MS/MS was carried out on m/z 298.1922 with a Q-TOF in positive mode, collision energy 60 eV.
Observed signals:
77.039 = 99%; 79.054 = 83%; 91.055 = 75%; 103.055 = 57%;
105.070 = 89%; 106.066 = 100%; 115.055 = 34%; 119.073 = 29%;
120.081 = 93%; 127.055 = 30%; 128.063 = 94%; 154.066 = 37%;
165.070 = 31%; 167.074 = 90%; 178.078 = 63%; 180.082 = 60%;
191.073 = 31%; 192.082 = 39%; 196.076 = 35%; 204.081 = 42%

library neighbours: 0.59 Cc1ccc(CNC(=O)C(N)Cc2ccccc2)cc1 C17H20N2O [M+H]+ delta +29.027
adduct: [M+H]+
neutral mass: 297.1841
candidate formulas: C15H24FN3O2 (-1.1 ppm), C18H23N3O (+2.7 ppm), C16H28NO2P (-2.8 ppm), C13H29FNO3P (-6.7 ppm), C15H27N3OS (-8.6 ppm); 14 CHNOPSFCl formulas within 10 ppm
formula: C18H23N3O
fragments: 120.081 C8H10N+, 106.066 C7H8N+, 105.070 C8H9+, 79.054 C6H7+, 77.039 C6H5+
smiles: CN(C)Cc1cccc(CNC(=O)c2[nH]ccc2C2CC2)c1
